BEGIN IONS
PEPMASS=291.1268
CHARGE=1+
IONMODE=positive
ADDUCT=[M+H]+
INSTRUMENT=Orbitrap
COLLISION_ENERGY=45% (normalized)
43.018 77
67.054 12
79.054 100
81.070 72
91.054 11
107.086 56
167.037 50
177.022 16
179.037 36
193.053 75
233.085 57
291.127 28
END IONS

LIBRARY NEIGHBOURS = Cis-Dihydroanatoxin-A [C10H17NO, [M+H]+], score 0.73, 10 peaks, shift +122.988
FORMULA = C16H19ClN2O
FRAGMENTS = 193.053 C10H10ClN2+; 79.054 C6H7+; 43.018 C2H3O+
GROUPS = alcohol, aniline nitrogen, nitrile, benzene ring, piperidine, pyrrolidine, aryl chloride
SMILES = C1C2CCC(CC1(C)O)N2c1ccc(C#N)c(Cl)c1C
